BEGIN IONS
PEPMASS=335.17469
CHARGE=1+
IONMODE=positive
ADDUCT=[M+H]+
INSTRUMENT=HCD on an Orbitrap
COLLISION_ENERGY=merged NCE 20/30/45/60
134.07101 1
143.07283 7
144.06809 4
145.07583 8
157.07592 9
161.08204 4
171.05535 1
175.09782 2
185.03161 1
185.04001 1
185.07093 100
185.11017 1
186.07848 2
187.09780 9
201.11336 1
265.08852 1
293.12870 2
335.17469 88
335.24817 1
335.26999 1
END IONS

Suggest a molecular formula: C21H22N2O2
Enter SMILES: Cc1ccc(C(C)C)c(OCC(=O)Nc2cccc3ncccc23)c1
